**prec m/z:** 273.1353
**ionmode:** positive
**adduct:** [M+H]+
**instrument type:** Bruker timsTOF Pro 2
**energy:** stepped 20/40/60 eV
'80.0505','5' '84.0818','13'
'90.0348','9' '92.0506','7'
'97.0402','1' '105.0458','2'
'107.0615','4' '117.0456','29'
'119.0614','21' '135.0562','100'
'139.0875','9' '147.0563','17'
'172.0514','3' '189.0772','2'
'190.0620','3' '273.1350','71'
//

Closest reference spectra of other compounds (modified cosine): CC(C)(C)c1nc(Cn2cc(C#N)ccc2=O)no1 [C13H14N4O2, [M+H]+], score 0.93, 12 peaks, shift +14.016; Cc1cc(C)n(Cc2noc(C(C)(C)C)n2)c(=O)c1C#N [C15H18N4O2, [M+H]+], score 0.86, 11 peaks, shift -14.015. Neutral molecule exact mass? 272.1273. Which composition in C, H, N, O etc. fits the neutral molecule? C14H16N4O2. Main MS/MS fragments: 135.0562 C7H7N2O+, 119.0614 C7H7N2+, 117.0456 C7H5N2+. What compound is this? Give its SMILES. Cc1ccn(Cc2noc(CC(C)C)n2)c(=O)c1C#N.
